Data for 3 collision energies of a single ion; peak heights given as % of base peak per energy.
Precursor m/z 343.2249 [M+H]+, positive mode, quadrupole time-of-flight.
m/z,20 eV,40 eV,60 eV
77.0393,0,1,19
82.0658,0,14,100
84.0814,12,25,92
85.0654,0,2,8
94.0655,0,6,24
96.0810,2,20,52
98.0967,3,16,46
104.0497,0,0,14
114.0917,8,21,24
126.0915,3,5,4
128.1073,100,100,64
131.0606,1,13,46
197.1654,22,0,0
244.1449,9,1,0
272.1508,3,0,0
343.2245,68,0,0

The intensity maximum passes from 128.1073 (C7H14NO+) at low energy to 82.0658 (C5H8N+) at high energy.
Q: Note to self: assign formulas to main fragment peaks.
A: 197.1654 C11H21N2O+; 128.1073 C7H14NO+; 114.0917 C6H12NO+; 98.0967 C6H12N+; 96.0810 C6H10N+; 94.0655 C6H8N+; 84.0814 C5H10N+; 82.0658 C5H8N+
Q: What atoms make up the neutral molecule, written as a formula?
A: C18H26N6O
Q: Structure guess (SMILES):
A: COC1CC(CN2CCCC2)N(Cc2nnnn2-c2ccccc2)C1
